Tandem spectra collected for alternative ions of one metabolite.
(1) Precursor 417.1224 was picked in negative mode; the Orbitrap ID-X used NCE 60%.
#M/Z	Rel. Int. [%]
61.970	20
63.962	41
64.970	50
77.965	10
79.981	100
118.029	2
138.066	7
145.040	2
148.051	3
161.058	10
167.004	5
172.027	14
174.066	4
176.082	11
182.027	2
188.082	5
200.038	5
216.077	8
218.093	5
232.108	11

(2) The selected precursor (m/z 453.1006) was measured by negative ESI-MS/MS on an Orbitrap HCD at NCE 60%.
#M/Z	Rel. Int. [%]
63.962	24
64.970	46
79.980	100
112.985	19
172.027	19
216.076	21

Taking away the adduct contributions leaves 418.1297 from 417.1224 as [M-H]-; 418.1312 from 453.1006 as [M+Cl]-.
{"formula": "C19H22N4O5S", "fragments": "from the [M+Cl]- precursor, 63.962 O2S-", "smiles": "COc1ccccc1CNS(=O)(=O)c1cc(-c2[nH]ncc2C(=O)N(C)C)oc1C", "name": "5-(4-{[(2-METHOXYPHENYL)METHYL]SULFAMOYL}-5-METHYLFURAN-2-YL)-N,N-DIMETHYL-1H-PYRAZOLE-4-CARBOXAMIDE"}
